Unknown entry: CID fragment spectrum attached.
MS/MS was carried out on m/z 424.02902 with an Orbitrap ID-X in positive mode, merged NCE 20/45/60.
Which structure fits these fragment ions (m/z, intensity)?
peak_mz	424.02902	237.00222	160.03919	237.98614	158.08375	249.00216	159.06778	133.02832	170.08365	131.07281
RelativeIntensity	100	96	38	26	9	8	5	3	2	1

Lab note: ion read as [M+H]+, so M = 424.02902 - 1.0073 = 423.0217 Da.
Elemental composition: C20H14BrN3O3, -0.3 ppm, RDBE 15.
Product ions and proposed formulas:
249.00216 C11H10BrN2+, loss of C9H5NO3
237.00222 C10H10BrN2+, loss of C10H5NO3
160.03919 C9H6NO2+, loss of C11H9BrN2O
158.08375 C10H10N2+, loss of C10H5BrNO3
Fragment-to-structure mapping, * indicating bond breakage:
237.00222 *Nc1cc(C)nc2ccc(Br)cc12
160.03919 *CN1C(=O)c2ccccc2C1=O
158.08375 *Nc1cc(C)nc2ccc(*)cc12
So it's Cc1cc(NC(=O)CN2C(=O)c3ccccc3C2=O)c2cc(Br)ccc2n1, which fits C20H14BrN3O3.
